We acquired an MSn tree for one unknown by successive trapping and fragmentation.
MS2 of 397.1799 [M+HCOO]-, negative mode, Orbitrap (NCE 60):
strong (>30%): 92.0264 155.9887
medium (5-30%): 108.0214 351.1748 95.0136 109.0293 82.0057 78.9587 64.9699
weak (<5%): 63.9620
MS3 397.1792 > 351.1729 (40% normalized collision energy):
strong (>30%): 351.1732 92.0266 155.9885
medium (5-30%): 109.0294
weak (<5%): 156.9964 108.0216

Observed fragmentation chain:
C19H29N2O5S- -(CH2O2)-> C18H27N2O3S-
Question: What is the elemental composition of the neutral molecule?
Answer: C18H28N2O3S
Question: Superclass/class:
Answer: Benzenoids > Benzene and substituted derivatives > Benzenesulfonamides
Question: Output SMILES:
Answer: CC1CCN(CCC2CCCN2S(=O)(=O)c2cccc(O)c2)CC1
